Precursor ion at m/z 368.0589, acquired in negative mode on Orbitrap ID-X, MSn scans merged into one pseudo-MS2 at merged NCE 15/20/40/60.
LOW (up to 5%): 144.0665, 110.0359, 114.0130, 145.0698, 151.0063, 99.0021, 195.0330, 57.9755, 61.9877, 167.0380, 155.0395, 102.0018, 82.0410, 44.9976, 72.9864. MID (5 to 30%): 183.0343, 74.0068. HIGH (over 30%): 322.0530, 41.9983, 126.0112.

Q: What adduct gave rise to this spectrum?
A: [M+HCOO]-
Q: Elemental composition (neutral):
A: C13H14ClN5OS
Q: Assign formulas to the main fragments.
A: 322.0530 C13H13ClN5OS-; 183.0343 C6H7N4OS-; 126.0112 C6H5ClN-; 110.0359 C4H4N3O-; 41.9983 CNO-
Q: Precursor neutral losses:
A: CH2O2 (formic acid from the adduct) to 322.0530
Q: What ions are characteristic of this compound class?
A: 41.9983 = cyanate
Q: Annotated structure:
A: Cc1nnc(N2CC(NC(=O)Nc3cccc(Cl)c3)C2)s1
Q: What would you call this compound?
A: 1-(3-Chlorophenyl)-3-[1-(5-methyl-1,3,4-thiadiazol-2-yl)azetidin-3-yl]urea
